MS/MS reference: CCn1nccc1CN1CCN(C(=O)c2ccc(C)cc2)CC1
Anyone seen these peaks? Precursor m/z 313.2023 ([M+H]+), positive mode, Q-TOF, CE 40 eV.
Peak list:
m/e,intensity,Ion
109.077,100,C6H9N2+
81.045,71,C4H5N2+
119.050,33,C8H7O+
91.055,14,C7H7+
